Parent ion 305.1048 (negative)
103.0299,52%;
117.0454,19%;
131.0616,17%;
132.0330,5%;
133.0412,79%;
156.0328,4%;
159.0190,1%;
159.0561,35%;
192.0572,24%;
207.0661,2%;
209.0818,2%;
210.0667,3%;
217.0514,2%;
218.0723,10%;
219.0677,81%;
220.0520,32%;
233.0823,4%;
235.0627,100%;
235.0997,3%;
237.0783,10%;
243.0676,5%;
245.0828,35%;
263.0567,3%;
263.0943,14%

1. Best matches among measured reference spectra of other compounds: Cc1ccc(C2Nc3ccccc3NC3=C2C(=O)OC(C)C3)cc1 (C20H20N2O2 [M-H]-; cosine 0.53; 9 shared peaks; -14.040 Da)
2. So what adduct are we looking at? [M-H]-
3. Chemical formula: C17H14N4O2
4. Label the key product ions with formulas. 245.0828 C15H9N4-, 235.0627 C13H7N4O-, 220.0520 C13H6N3O-, 219.0677 C13H7N4-, 192.0572 C12H6N3-, 159.0561 C9H7N2O-, 133.0412 C7H5N2O-, 103.0299 C6H3N2-
5. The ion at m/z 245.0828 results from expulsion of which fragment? C2H4O2
6. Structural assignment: c1(C#N)ccc(C(=O)N2c3ccccc3NC(=O)CC2C)nc1
7. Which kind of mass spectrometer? Bruker timsTOF Pro 2
8. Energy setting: 40 eV
9. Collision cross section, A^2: 168.8
